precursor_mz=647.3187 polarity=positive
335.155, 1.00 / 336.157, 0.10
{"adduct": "[2M+Na]+", "neutral_mass": "312.1649", "formula": "C16H22F2N2O2", "instrument": "Bruker timsTOF Pro 2", "collision_energy": "40 eV", "ccs": "232.8"}
